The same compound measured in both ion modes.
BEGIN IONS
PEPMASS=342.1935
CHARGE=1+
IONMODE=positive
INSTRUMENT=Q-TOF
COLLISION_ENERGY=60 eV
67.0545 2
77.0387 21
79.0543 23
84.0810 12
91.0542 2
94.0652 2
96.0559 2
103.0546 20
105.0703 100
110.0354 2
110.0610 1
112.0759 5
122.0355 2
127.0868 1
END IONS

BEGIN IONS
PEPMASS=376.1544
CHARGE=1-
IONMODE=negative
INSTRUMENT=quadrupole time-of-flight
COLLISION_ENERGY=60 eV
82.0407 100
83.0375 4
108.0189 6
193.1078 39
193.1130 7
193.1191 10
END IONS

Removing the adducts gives 341.1862 from 342.1935 as [M+H]+; 341.1850 from 376.1544 as [M+Cl]-.
Molecular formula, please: C18H23N5O2. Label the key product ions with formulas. from the [M+H]+ precursor, 105.0703 C8H9+; 103.0546 C8H7+; 84.0810 C5H10N+; 79.0543 C6H7+; 77.0387 C6H5+. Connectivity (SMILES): NC(=O)N1CCCC(C(=O)Nc2ccnn2CCc2ccccc2)C1.
